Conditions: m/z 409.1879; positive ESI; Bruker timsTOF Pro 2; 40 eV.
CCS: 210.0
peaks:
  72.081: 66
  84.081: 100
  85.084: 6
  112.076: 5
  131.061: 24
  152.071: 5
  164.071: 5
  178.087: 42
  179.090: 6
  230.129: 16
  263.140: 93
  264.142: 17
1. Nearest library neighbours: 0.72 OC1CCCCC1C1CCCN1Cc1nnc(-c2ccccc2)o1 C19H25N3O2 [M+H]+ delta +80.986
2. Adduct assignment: [M+H]+
3. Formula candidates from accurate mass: C22H24N4O4 (+2.1 ppm), C17H25ClN8O2 (+4.2 ppm), C15H21FN10O3 (+5.9 ppm), C27H24N2O2 (-7.7 ppm); 126 CHNOPSFCl formulas within 10 ppm
4. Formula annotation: C22H24N4O4
5. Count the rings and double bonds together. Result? 13
6. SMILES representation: CCN(CC(=O)Nc1ccc2c(c1)OCCO2)C(C)C(=O)Nc1ccc(C#N)cc1
